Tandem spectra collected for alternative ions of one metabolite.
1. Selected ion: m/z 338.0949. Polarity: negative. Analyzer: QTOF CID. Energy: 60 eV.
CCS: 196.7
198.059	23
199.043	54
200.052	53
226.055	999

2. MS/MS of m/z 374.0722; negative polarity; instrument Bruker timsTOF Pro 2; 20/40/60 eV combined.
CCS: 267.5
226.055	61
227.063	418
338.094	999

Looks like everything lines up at 339.1022 from 338.0949 as [M-H]-, 339.1028 from 374.0722 as [M+Cl]- neutral.
1. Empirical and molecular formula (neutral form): C18H14FN3O3
2. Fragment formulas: from the [M+Cl]- precursor, 338.094 C18H13FN3O3-
3. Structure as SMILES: O=C1CCC(C(=O)Nc2ccc3nc(-c4ccc(F)cc4)oc3c2)N1
